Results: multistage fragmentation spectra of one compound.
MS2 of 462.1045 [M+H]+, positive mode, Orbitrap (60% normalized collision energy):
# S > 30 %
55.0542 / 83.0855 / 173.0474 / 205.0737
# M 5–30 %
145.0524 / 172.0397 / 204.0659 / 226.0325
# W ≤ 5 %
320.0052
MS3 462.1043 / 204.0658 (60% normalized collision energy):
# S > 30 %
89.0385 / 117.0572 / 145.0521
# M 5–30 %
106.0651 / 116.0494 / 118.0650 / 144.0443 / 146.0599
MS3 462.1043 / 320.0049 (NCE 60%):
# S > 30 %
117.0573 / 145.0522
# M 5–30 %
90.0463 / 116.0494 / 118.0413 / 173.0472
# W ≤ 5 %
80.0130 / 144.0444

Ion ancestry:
C22H24NO6S2+, minus C11H14O3S2 gives C11H10NO3+
C22H24NO6S2+, minus C8H14O2 gives C14H10NO4S2+
{"formula": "C22H23NO6S2", "smiles": "COC(=O)c1c(C)oc2ccc(N(C(=O)C3CCCCC3)S(=O)(=O)c3cccs3)cc12"}
